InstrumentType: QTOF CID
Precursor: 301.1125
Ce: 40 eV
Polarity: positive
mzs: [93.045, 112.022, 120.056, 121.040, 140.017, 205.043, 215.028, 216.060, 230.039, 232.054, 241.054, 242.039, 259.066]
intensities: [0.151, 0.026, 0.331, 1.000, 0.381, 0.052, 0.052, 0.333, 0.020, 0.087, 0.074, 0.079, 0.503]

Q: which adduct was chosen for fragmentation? [M+H]+
Which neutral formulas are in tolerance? C15H16N4OS (+2.5 ppm), C7H12F4N8O (-6.0 ppm), C14H20O5S (+6.9 ppm); 43 CHNOPSFCl formulas within 10 ppm
What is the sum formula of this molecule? C15H16N4OS
SMILES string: Cc1csc2[nH]c(C=Cc3cncn3C(C)C)nc(=O)c12
